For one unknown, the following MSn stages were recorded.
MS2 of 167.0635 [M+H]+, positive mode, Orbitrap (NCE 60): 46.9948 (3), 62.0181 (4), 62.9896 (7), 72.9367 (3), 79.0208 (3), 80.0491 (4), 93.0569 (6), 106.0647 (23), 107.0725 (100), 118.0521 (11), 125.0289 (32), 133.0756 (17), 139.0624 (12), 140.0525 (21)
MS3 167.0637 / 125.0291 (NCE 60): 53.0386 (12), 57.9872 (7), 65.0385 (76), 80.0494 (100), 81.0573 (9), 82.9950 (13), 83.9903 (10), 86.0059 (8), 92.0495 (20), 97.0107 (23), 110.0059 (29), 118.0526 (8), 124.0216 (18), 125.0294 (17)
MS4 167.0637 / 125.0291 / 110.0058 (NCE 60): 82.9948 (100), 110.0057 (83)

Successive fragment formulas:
C8H11N2S+, minus C2H4N gives C6H7NS+, minus CH3 gives C5H4NS+
- Deduce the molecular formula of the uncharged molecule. C8H10N2S
- Assigned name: ethionamide
- Structural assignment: CCc1cc(C(=N)S)ccn1
